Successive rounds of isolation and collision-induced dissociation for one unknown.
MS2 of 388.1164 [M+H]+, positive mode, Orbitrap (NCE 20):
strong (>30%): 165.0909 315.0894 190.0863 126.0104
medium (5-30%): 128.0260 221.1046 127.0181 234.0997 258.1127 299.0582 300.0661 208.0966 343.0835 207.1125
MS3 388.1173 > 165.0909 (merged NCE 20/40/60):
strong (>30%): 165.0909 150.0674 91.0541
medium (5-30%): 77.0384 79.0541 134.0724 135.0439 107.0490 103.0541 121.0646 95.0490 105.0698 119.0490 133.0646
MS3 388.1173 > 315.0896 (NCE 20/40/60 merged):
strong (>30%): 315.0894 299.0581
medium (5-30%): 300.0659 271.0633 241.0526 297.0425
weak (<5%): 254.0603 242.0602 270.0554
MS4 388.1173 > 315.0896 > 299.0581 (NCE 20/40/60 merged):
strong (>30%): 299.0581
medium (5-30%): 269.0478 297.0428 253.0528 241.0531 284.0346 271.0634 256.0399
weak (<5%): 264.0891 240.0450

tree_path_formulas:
C18H19ClN5O3+ -(C8H6ClN5O)-> C10H13O2+
Question: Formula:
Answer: C18H18ClN5O3
Question: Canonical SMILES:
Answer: COc1ccc(CCNC(=O)c2nnn(-c3ccc(Cl)cc3)n2)cc1OC
